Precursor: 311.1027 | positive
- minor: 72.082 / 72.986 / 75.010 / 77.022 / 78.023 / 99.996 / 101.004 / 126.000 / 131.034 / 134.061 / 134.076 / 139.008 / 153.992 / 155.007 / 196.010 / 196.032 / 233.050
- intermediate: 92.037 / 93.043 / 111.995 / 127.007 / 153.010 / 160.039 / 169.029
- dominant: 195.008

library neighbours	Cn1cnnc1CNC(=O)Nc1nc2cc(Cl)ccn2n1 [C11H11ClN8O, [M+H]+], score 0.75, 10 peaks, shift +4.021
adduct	[M+H]+
neutral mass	310.0945
formula	C12H15ClN6O2
diagnostic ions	72.082 = valine immonium
rdbe	8
smiles	CC(C)C(NC(=O)Nc1nc2cc(Cl)ccn2n1)C(N)=O
instrument	Bruker timsTOF Pro 2
collision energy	60 eV
ccs	252.6
